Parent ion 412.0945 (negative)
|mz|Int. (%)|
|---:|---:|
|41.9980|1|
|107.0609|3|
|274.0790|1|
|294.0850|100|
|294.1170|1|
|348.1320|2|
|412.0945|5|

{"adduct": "[M-H]-", "neutral_mass": "413.1021", "formula": "C18H18F3N3O3S", "fragments": "107.0609 C6H7N2-", "smiles": "c1ccc(NC(=O)c2c3c(nn2C2CCS(=O)(=O)C2)CCC3)c(C(F)(F)F)c1", "instrument": "Orbitrap ID-X", "collision_energy": "NCE 30%"}
